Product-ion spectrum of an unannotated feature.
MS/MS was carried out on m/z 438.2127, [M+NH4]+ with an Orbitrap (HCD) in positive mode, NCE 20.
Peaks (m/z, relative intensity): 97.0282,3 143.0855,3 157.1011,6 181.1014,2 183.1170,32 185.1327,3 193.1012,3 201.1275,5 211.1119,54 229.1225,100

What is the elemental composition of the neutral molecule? C22H28O8
Biosynthetic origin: Terpenoids > Sesquiterpenoids > Germacrane sesquiterpenoids
Substructures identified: ester, lactone, alcohol
Which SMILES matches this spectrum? C=C1C(=O)OC2C=C(C)C(OC(C)=O)CC=C(C)CC(OC(=O)C(=CCO)CO)C12
What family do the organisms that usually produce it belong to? Asteraceae
